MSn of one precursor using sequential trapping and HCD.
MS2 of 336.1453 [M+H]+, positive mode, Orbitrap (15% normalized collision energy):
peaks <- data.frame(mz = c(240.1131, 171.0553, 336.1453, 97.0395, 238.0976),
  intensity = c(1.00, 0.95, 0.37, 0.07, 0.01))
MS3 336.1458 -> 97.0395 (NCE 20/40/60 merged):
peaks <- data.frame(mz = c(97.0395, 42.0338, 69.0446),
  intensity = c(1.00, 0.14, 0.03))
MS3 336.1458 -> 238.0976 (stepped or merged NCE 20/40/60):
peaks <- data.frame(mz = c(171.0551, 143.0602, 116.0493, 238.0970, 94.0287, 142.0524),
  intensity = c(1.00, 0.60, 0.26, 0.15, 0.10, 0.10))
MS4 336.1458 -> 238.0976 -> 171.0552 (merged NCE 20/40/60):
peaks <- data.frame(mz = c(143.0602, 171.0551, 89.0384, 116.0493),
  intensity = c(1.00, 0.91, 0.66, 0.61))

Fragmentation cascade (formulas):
C18H18N5O2+ -(C14H13N3O)-> C4H5N2O+
C18H18N5O2+ -(C4H6N2O)-> C14H12N3O+ -(C4H5N)-> C10H7N2O+
- Molecular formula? C18H17N5O2
- SMILES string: O=C(c1cccc(-n2cccn2)c1)N1CCC(Oc2ncccn2)C1
